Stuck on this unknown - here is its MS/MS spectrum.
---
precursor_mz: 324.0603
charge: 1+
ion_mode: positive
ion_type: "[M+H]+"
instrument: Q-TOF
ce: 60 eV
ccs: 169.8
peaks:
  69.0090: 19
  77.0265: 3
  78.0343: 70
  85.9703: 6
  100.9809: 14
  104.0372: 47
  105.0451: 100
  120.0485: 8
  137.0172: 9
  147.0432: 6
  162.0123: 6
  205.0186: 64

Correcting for [M+H]+, the parent compound comes out at 324.0603 - 1.0073 = 323.0530 Da.
81 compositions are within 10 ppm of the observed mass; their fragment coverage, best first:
C12H13N5O2S2 +6.1 ppm, 100%
C8H11ClFN7O4 -4.6 ppm, 96%
C11H9F4N3O4 +0.3 ppm, 89%
C14H8F3N3O3 +3.9 ppm, 89%
Annotation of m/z 120.0485 as C4H10NOS+ requires C12H13N5O2S2; C8H11ClFN7O4 cannot supply it.
Best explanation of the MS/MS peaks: C12H13N5O2S2 (+6.1 ppm, RDBE 9).
Product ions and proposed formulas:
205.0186 C8H5N4OS+, loss of C4H9NOS
162.0123 C7H4N3S+, loss of C5H10N2O2S
120.0485 C4H10NOS+, loss of C8H4N4OS
78.0343 C5H4N+, loss of C7H10N4O2S2
77.0265 C5H3N+, loss of C7H11N4O2S2
69.0090 C2HN2O+, loss of C10H13N3OS2
Structural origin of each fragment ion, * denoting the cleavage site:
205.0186 *C(=O)Nc1nnc(-c2ccccn2)s1
162.0123 *c1nnc(-c2ccccn2)s1
120.0485 *N1CCS(=O)CC1
78.0343 *c1ccccn1
Matched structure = 1-oxo-N-[5-(pyridin-2-yl)-1,3,4-thiadiazol-2-yl]-1lambda4-thiomorpholine-4-carboxamide, C12H13N5O2S2, O=C(Nc1nnc(-c2ccccn2)s1)N1CCS(=O)CC1
Remember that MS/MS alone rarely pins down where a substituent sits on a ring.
